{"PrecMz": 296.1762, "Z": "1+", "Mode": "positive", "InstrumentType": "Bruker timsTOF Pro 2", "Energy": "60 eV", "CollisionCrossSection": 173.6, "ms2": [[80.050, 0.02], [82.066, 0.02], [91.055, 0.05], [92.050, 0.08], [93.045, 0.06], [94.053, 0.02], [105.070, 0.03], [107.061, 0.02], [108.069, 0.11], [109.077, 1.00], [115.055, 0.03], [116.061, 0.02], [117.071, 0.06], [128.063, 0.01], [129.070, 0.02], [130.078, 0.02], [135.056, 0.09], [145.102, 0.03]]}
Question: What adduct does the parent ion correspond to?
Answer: [M+H]+
Question: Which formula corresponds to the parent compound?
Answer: C18H21N3O
Question: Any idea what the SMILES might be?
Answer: Cc1cnccc1NC(=O)NC1CC(C)(C)c2ccccc21
